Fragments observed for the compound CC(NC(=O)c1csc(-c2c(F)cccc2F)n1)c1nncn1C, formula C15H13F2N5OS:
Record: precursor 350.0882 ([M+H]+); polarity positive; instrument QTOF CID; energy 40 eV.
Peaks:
abundant [30-100%] at m/z 223.9982 [C10H4F2NOS+].
less abundant [5-30%] at m/z 110.0717 [C5H8N3+]; 84.0562 [C3H6N3+]; 242.0084; 196.0031 [C9H4F2NS+].
low abundance [0-5%] at m/z 152.0312.
